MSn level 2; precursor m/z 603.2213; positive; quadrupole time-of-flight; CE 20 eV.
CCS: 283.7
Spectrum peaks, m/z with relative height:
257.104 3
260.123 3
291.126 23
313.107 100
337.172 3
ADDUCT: [2M+Na]+
FORMULA: C17H14N4O
PRECURSOR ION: C34H28N8NaO2+
